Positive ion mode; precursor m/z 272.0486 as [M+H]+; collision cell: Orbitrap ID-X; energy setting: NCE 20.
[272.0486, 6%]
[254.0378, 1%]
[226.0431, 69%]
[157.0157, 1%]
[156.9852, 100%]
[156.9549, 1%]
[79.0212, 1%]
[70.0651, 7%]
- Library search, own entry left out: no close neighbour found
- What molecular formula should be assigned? C12H11ClFNO3
- Peaks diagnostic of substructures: 70.0651 = pyrrolinium (proline/pyrrolidine immonium)
- Assigned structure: O=C(O)C1CCCN1C(=O)c1cccc(F)c1Cl
- Compound: (2R)-1-(2-chloro-3-fluorobenzoyl)pyrrolidine-2-carboxylic acid
